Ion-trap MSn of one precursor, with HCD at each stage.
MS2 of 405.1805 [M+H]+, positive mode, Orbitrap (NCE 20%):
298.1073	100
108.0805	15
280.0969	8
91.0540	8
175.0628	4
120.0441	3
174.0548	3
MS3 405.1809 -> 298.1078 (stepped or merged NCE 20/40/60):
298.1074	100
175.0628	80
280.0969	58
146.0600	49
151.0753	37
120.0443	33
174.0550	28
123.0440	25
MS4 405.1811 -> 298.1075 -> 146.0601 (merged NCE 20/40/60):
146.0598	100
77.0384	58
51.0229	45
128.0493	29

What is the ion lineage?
C24H25N2O4+ -(C7H9N)-> C17H16NO4+ -(C8H8O3)-> C9H8NO+
FORMULA: C24H24N2O4
SMILES: COc1ccc(OC(C)C(=O)Nc2ccccc2C(=O)NCc2ccccc2)cc1
